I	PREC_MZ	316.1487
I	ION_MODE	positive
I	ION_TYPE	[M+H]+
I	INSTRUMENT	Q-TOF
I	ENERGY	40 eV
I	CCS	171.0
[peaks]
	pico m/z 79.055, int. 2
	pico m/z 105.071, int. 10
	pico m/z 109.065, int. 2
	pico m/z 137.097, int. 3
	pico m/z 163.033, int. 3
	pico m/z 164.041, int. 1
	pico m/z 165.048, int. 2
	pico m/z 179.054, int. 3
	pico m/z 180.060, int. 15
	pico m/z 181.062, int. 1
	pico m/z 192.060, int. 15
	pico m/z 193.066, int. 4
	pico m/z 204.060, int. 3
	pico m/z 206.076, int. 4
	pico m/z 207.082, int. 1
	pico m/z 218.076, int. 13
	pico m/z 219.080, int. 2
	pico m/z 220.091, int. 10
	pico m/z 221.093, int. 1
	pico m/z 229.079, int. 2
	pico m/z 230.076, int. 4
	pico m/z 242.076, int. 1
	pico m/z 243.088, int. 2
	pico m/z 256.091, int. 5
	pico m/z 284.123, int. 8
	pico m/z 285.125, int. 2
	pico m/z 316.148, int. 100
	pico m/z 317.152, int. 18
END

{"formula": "C17H21N3OS", "smiles": "COC1C2CC3CN(c4ncnc5sc(C)c(C)c45)C1C3C2"}
